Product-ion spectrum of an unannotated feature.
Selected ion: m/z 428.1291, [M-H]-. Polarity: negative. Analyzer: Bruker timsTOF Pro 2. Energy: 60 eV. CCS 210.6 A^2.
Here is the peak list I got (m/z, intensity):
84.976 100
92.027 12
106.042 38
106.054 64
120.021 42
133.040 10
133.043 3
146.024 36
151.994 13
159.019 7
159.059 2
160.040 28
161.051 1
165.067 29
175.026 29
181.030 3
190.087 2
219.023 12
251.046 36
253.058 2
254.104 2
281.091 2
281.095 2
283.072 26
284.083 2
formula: C21H23N3O5S
smiles: CCOc1ccc(C(=O)N2CSCC2C(=O)Nc2ccc(NC(=O)OC)cc2)cc1
name: methyl N-{4-[3-(4-ethoxybenzoyl)-1,3-thiazolidine-4-amido]phenyl}carbamate
